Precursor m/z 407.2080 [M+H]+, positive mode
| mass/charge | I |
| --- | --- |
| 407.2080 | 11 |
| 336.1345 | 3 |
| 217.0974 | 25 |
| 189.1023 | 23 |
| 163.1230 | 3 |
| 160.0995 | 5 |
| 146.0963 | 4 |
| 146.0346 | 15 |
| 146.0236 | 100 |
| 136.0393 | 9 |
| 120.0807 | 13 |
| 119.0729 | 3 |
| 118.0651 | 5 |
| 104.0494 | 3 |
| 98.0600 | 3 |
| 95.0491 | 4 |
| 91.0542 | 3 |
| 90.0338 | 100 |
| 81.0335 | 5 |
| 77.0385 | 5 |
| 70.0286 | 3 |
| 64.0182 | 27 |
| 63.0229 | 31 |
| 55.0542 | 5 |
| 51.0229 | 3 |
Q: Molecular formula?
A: C23H26N4O3
Q: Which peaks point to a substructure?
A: 77.0385 = phenyl
Q: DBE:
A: 13
Q: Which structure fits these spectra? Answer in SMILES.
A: O=C(Nc1ccc(C(=O)N2CCCC2)cc1)C(=O)N1CCN(c2ccccc2)CC1
Q: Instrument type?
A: Orbitrap ID-X, MSn scans merged into one pseudo-MS2
Q: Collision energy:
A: merged NCE 20/30/40/45/60
